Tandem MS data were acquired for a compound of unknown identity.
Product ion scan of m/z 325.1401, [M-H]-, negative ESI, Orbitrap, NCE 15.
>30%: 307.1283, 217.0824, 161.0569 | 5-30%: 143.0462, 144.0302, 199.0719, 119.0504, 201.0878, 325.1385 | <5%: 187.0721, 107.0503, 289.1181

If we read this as [M-H]-, the neutral should be 325.1401 + 1.0073 = 326.1474 Da.
Tolerance 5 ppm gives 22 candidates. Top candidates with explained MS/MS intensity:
C13H24F2N2O3S -0.6 ppm, 97%
C15H22N2O6 -1.3 ppm, 99%
C10H23ClN6O4 +1.4 ppm, 91%
C9H23N6O5P +1.9 ppm, 97%
Formula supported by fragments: C15H22N2O6, -1.3 ppm, RDBE 6.
Reading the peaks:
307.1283 C15H19N2O5-, loss of water (H2O)
217.0824 C8H13N2O5-, loss of C7H8O
161.0569 C5H9N2O4-, loss of C10H12O2
144.0302 C5H6NO4-, loss of C10H15NO2
143.0462 C5H7N2O3-, loss of C10H14O3
The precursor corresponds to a C15H22N2O6 species with structure CC(NC(=O)C(N)CC(O)C(=O)O)C(O)C12CC1CC=CC2=O.
Without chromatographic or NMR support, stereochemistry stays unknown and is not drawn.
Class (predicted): Carboxylic acids and derivatives / Amino acids, peptides, and analogues
